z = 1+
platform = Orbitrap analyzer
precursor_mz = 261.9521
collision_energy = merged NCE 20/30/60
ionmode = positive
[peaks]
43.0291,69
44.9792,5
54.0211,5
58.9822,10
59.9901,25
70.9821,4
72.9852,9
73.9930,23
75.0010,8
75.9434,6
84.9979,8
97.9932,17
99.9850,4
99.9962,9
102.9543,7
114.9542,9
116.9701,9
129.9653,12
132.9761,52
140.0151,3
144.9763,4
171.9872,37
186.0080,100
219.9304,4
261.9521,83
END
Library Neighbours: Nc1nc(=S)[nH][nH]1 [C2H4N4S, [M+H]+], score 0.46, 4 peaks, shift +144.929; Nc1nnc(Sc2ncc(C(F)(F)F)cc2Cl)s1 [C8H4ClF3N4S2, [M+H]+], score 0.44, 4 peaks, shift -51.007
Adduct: [M+H]+
Formula: C5H3N5O2S3
Class: Organosulfur compounds > Thioethers > Aryl thioethers
Smiles: Nc1nnc(Sc2ncc([N+](=O)[O-])s2)s1
